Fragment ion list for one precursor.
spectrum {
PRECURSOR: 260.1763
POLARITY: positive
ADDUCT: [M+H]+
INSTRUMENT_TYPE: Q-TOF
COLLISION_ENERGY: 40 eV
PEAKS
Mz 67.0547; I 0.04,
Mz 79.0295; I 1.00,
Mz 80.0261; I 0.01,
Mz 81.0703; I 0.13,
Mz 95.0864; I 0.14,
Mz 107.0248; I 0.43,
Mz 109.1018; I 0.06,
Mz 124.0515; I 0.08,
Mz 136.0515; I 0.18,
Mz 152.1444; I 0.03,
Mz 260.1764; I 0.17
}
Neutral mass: 259.1685. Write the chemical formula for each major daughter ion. 136.0515 C6H6N3O+; 107.0248 C5H3N2O+; 95.0864 C7H11+; 81.0703 C6H9+; 79.0295 C4H3N2+. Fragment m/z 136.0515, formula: C6H6N3O+. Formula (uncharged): C15H21N3O. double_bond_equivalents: 7. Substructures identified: amide; piperidine. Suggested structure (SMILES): O=C(c1cnccn1)N1CCC2(CCCCC2)CC1.
